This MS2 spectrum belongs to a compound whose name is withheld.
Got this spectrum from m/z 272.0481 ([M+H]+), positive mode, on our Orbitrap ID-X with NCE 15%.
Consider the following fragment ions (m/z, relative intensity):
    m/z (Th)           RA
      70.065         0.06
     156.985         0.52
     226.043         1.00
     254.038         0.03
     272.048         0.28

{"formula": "C12H11ClFNO3", "smiles": "O=C(O)C1CCCN1C(=O)c1cccc(F)c1Cl"}
